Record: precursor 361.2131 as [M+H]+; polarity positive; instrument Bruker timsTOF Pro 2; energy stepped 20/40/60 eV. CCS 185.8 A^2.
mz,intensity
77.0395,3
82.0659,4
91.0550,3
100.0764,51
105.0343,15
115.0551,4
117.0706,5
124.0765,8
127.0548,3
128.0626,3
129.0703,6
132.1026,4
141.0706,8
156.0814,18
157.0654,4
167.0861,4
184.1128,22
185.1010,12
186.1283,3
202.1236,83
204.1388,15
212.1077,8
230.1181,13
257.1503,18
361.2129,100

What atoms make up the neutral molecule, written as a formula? C20H28N2O4
Proposed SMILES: c1ccc(C2CC3C(CCCN3C(=O)NCC3CCC(CO)O3)O2)cc1
